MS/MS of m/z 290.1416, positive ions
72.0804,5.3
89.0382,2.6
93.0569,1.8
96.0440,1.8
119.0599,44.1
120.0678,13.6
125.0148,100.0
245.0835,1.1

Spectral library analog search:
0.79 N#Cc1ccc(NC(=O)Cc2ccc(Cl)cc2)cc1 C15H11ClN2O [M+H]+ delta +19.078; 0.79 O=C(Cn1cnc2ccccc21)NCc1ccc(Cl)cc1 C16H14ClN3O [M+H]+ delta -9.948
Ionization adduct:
[M+H]+
Deduce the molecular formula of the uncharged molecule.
C16H20ClN3
Assigned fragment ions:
125.0148 C7H6Cl+, 120.0678 C7H8N2+, 119.0599 C7H7N2+, 72.0804 C4H10N+
State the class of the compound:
Benzenoids > Benzene and substituted derivatives > Benzylamines
SMILES:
CN(C)CCN(Cc1ccc(Cl)cc1)c1ccccn1
Substance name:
Chloropyramine
Instrument:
Orbitrap ID-X
Collision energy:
NCE 60%
